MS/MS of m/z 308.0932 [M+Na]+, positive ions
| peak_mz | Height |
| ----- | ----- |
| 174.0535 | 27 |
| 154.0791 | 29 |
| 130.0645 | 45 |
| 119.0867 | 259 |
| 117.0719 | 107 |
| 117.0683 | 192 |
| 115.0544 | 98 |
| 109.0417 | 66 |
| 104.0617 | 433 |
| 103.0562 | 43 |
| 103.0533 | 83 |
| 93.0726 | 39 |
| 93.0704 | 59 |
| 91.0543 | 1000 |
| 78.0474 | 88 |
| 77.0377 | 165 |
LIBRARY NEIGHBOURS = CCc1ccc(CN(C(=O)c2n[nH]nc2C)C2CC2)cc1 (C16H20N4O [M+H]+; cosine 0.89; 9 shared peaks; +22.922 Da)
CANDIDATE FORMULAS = C13H19NO4S (+1.8 ppm), C14H12FN5O (+4.9 ppm), C9H19NO9 (-7.0 ppm), C11H22ClFNO2P (-7.3 ppm); 26 CHNOPSFCl formulas within 10 ppm
FORMULA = C13H19NO4S
FRAGMENTS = 119.0867 C9H11+, 104.0617 C8H8+, 91.0543 C7H7+, 78.0474 C6H6+, 77.0377 C6H5+
SMILES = CCc1ccc(CS(=O)(=O)N(C)C(C)C(=O)O)cc1
INSTRUMENT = Bruker timsTOF Pro 2
COLLISION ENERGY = 60 eV
CCS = 171.8
